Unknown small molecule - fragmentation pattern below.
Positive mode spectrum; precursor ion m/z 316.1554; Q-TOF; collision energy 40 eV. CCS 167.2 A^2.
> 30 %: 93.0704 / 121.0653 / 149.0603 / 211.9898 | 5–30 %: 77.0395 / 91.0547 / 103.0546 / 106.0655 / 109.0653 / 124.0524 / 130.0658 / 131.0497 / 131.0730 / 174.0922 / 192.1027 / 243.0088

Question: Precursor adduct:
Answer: [M+H]+
Question: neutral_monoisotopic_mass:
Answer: 315.1471
Question: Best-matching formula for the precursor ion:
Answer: C18H22NO4+
Question: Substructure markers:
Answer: 91.0547 = benzyl/tropylium; 77.0395 = phenyl
Question: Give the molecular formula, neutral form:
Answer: C18H21NO4
Question: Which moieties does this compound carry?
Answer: carboxylic acid, tertiary amine, benzene ring, morpholine, furan
Question: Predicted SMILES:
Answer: Cc1ccc(C2COCCN2Cc2ccccc2CC(=O)O)o1
